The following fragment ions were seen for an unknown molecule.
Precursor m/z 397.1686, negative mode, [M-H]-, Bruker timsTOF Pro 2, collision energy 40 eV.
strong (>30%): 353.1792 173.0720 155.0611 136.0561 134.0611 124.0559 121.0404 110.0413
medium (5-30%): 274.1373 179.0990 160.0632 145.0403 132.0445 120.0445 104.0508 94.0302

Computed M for [M-H]-: 397.1686 + 1.0073 = 398.1759
Formula: C21H23FN4O3, +1.1 ppm, RDBE 12 (one of 102 candidates at 10 ppm).
Diagnostic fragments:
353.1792 C20H22FN4O-, loss of carbon dioxide (CO2)
173.0720 C10H9N2O-, loss of C11H13FN2O2
136.0561 C8H7FN-, loss of C13H15N3O3
134.0611 C8H8NO-, loss of C13H14FN3O2
110.0413 C6H5FN-, loss of C15H17N3O3
Fragmentation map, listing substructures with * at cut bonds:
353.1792 *c1ccc(C(=O)NC2(CN3CCN(c4ccc(F)cc4)CC3)CC2)nc1
173.0720 *CC1(NC(=O)c2ccc(*)cn2)CC1
110.0413 *N(*)c1ccc(F)cc1
So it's O=C(O)c1ccc(C(=O)NC2(CN3CCN(c4ccc(F)cc4)CC3)CC2)nc1, which fits C21H23FN4O3.
